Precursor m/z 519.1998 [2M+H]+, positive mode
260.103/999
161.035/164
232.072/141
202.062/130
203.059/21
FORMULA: C13H13N3O3
FRAGMENTS: 260.103 C13H14N3O3+, 232.072 C11H10N3O3+, 202.062 C10H8N3O2+, 161.035 C8H5N2O2+
SMILES: O=C(c1ccc2[nH]c(=O)[nH]c2c1)N1CCC12COC2
NAME: 5-{6-oxa-1-azaspiro[3.3]heptane-1-carbonyl}-2,3-dihydro-1H-1,3-benzodiazol-2-one
INSTRUMENT: Bruker timsTOF Pro 2
COLLISION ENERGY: 20/40/60 eV combined
CCS: 224.4
